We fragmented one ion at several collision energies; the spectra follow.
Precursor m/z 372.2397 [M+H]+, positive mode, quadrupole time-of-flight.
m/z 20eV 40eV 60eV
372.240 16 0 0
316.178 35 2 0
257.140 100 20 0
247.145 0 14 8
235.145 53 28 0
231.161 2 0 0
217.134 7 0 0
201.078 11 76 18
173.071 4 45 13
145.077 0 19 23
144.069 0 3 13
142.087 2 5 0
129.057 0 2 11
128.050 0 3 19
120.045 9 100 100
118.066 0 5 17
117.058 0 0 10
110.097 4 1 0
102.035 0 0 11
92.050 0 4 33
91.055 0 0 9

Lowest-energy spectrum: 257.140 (C14H17N4O+) on top. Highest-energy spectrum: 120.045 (C7H6NO+) on top.
Which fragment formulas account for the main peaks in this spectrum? 316.178 C16H22N5O2+; 257.140 C14H17N4O+; 247.145 C14H19N2O2+; 235.145 C13H19N2O2+; 201.078 C10H9N4O+; 173.071 C10H9N2O+; 145.077 C9H9N2+; 144.069 C9H8N2+. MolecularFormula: C20H29N5O2. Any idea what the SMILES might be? CC(C)(C)n1cc(CNc2ccc(C(=O)N3CCC(CO)CC3)cc2)nn1.
